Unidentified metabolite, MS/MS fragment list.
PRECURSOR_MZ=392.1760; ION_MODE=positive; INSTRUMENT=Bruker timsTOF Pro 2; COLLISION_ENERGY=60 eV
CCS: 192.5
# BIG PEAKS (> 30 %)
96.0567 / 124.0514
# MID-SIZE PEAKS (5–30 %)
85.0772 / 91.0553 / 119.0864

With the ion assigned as [M+H]+, the free molecule has mass 392.1760 - 1.0073 = 391.1687.
Of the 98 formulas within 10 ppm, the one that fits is C18H25N5O3S (+2.3 ppm, RDBE 9).
My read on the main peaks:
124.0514 C5H6N3O+, loss of C13H20N2O2S
119.0864 C9H11+, loss of C9H15N5O3S
96.0567 C4H6N3+, loss of C14H20N2O3S
91.0553 C7H7+, loss of C11H19N5O3S; benzyl/tropylium
85.0772 C4H9N2+, loss of C14H17N3O3S
Substructure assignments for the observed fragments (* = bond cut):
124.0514 *C(=O)CCc1nnc[nH]1
119.0864 *c1ccc(C(C)C)cc1
96.0567 *CCc1nnc[nH]1
85.0772 *N1CCN(*)CC1
Output: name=1-{4-[4-(propan-2-yl)benzenesulfonyl]piperazin-1-yl}-3-(4H-1,2,4-triazol-3-yl)propan-1-one; formula=C18H25N5O3S; smiles=C(Cc1nnc[nH]1)C(=O)N1CCN(S(=O)(=O)c2ccc(C(C)C)cc2)CC1
Isomers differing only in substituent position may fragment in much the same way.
